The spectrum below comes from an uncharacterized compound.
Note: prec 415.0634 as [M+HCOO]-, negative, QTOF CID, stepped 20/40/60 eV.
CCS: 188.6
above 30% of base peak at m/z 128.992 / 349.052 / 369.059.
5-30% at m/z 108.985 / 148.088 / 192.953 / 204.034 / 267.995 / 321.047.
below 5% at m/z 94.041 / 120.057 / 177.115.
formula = C15H16ClFN4O2S
smiles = S(=O)(=O)(c1ccc(Cl)cc1F)N1CCC(Nc2cccnn2)CC1
name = N-[1-(4-chloro-2-fluorobenzenesulfonyl)piperidin-4-yl]pyridazin-3-amine
